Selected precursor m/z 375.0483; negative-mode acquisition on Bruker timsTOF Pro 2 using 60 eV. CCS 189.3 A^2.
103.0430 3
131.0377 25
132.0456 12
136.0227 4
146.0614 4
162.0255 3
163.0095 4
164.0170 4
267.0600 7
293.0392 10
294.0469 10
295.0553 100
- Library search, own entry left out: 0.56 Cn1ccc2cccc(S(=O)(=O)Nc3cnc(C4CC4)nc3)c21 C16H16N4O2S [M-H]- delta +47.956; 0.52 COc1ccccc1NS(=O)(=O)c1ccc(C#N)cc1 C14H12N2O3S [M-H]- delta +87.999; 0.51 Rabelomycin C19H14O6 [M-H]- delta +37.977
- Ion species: [M-H]-
- Assigned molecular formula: C17H16N2O4S2
- What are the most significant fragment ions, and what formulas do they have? 295.0553 C16H11N2O2S-, 294.0469 C16H10N2O2S-, 267.0600 C15H11N2OS-, 163.0095 C8H5NOS-, 162.0255 C8H6N2S-
- What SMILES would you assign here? COc1cccc(Cc2nc3sc4c(c3c(=O)[nH]2)CCS(=O)(=O)C4)c1
